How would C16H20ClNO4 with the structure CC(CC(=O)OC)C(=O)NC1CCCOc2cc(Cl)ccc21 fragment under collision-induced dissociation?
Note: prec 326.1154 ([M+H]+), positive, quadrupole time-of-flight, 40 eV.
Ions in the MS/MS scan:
181.0419 [999]
146.0729 [836]
125.0156 [725]
145.0651 [297]
129.0552 [165]
153.0469 [126]
141.0102 [123]
117.0711 [76]
153.0112 [40]
101.0602 [36]
114.0556 [35]
